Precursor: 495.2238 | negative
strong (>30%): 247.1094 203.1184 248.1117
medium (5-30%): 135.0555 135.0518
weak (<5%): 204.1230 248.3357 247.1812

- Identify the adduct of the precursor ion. [2M-H]-
- Enter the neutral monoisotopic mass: 248.1161
- Elemental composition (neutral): C13H16N2O3
- Can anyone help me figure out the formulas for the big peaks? 247.1094 C13H15N2O3-, 203.1184 C12H15N2O-, 135.0555 C7H7N2O-
- Predicted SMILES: Cc1cccc(C(=O)N2CCC(C)(C(=O)O)C2)n1
- Instrument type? Bruker timsTOF Pro 2
- CE: stepped 20/40/60 eV
- CCS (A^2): 219.2
